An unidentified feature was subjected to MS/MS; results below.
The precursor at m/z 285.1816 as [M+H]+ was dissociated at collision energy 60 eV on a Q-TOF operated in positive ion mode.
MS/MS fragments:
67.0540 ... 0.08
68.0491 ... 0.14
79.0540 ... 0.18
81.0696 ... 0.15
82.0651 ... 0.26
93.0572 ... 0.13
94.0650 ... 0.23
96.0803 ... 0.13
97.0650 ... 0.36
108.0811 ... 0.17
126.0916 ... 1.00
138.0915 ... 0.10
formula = C14H24N2O4
smiles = CNC(=O)C12CCOCC1CN(C(=O)COC(C)C)C2
